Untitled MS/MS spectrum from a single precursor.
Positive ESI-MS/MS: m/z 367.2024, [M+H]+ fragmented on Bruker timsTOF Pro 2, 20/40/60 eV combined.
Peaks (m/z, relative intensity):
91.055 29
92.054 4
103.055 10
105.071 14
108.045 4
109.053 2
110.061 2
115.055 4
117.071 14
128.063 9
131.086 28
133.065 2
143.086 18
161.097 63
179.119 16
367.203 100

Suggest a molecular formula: C22H26N2O3
Output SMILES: O=C(N1CCC(OCc2ccncc2)C1)C1(c2ccccc2)CCOCC1
